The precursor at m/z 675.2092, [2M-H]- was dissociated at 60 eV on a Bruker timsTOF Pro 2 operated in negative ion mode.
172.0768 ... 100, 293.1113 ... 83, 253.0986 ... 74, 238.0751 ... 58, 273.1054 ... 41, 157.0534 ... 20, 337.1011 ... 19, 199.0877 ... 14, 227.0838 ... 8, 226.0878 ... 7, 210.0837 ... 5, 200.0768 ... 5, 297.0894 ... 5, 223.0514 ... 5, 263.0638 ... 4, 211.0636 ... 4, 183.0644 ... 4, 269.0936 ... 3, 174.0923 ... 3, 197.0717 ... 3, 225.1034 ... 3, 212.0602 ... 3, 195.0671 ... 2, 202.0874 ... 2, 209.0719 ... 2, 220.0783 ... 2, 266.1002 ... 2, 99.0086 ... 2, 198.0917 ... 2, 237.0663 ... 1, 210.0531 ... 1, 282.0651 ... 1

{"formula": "C16H16F2N2O4", "smiles": "O=C(O)C(CC(F)F)NC(=O)c1cc2ccc(OC)cc2nc1C"}
